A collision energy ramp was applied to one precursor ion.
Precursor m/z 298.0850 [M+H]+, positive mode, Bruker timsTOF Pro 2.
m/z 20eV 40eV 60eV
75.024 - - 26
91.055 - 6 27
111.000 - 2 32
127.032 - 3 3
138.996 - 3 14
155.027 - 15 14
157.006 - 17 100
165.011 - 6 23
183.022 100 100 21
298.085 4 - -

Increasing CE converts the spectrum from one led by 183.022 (C9H8ClO2+) to one led by 157.006 (C7H6ClO2+).
Question: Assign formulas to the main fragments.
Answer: 183.022 C9H8ClO2+, 165.011 C9H6ClO+, 157.006 C7H6ClO2+, 155.027 C8H8ClO+, 138.996 C7H4ClO+, 111.000 C6H4Cl+, 91.055 C7H7+, 75.024 C6H3+
Question: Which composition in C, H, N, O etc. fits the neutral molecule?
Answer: C14H16ClNO4
Question: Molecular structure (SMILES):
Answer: O=C(O)C1CCCN1Cc1cc(Cl)c2c(c1)OCCO2
Question: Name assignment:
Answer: (2R)-1-[(8-chloro-2,3-dihydro-1,4-benzodioxin-6-yl)methyl]pyrrolidine-2-carboxylic acid
